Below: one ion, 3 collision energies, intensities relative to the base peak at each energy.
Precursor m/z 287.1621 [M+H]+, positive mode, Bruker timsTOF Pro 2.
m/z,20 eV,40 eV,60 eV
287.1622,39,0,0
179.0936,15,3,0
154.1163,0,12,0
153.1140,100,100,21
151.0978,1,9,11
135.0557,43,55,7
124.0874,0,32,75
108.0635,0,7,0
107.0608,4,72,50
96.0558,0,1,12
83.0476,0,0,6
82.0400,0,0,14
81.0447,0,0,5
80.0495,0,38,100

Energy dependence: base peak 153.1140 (C7H13N4+) at low CE -> 80.0495 (C5H6N+) at high CE.
1. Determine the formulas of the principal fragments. 179.0936 C8H11N4O+; 153.1140 C7H13N4+; 151.0978 C7H11N4+; 135.0557 C7H7N2O+; 124.0874 C6H10N3+; 107.0608 C6H7N2+; 96.0558 C4H6N3+; 82.0400 C3H4N3+
2. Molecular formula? C14H18N6O
3. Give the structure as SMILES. O=C(c1c[nH]nc1C1CC1)N1CCCC(c2nnc[nH]2)C1
